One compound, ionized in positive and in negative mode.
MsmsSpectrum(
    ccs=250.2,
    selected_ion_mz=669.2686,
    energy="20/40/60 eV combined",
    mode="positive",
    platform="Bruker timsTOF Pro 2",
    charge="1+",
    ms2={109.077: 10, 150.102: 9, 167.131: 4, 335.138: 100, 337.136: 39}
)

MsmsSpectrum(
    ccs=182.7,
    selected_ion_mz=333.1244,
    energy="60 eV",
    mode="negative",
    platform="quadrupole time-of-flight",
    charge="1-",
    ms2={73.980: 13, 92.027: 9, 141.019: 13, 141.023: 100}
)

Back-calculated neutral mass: 334.1307 from 669.2686 as [2M+H]+; 334.1317 from 333.1244 as [M-H]-.
Formula	C15H19ClN6O
Fragments	from the [M-H]- precursor, 141.023 C6H6ClN2-
Smiles	Cn1cncc1C1CN(C(=O)c2[nH]nc(C3CC3)c2Cl)CC1N
